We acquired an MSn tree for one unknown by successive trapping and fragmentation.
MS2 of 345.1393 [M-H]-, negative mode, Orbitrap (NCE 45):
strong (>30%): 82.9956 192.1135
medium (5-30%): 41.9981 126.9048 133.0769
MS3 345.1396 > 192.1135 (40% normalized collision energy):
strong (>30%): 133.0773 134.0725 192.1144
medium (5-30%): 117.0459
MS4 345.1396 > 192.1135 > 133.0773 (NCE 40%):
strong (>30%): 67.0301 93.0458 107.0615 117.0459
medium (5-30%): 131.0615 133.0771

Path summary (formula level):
C17H21N4O2S- -(C7H7NOS)-> C10H14N3O- -(C2H5NO)-> C8H9N2-
FORMULA	C17H22N4O2S
SMILES	O=C(CN1CCc2[nH]cnc2C12CCOCC2)NCc1cccs1
